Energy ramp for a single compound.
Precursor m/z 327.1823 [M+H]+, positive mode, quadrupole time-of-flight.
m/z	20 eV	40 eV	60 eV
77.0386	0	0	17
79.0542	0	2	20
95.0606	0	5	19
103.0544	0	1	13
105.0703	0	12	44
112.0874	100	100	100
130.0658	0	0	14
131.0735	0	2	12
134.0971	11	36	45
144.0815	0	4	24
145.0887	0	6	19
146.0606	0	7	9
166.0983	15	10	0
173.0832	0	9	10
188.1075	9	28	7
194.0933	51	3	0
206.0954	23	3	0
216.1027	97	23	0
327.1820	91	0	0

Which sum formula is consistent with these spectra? C18H22N4O2
Translate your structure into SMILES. C1C(=O)N(c2cccc(C)c2C)CC1C(=O)Nc1[nH]nc(C)c1C
